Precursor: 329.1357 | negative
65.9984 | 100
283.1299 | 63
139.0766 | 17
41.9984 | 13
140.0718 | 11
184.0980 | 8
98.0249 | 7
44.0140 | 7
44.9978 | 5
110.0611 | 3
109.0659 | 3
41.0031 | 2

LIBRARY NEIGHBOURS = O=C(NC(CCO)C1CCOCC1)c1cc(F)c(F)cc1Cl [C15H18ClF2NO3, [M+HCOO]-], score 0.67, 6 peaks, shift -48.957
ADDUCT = [M+HCOO]-
CANDIDATE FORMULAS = C12H26FO2PS (-0.1 ppm), C13H20N2O5 (+1.0 ppm), C10H21FN2O6 (-3.1 ppm), C8H21ClN6O3 (+4.0 ppm); 13 CHNOPSFCl formulas within 5 ppm
FORMULA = C13H20N2O5
DIAGNOSTIC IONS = 41.9984 = cyanate
SMILES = COc1cc(C(=O)NC(CCO)C2CCOCC2)on1
INSTRUMENT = Orbitrap ID-X, MSn scans merged into one pseudo-MS2
COLLISION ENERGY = stepped or merged NCE 15/20/40/60
